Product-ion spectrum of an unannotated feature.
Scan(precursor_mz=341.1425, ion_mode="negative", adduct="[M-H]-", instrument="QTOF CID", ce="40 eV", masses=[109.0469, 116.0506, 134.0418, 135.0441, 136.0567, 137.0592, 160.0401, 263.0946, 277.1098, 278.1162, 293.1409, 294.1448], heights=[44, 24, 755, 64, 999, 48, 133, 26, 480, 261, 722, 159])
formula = C18H19FN4O2
smiles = CC(C)(C)c1ncc(NC(=O)C(=O)N2CCc3cccc(F)c32)cn1
